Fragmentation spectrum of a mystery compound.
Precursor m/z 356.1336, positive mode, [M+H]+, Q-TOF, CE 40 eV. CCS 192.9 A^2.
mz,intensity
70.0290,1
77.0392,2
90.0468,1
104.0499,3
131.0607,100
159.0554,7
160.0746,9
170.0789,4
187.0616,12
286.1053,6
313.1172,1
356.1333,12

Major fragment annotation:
286.1053 C14H15F3NO2+; 187.0616 C9H7N4O+; 170.0789 C6H11F3NO+; 160.0746 C10H10NO+; 104.0499 C7H6N+
Candidate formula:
C15H16F3N5O2
Degrees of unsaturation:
9
Annotation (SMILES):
CC1C(C(F)(F)F)OCCN1C(=O)Cc1ccc(-n2cnnn2)cc1
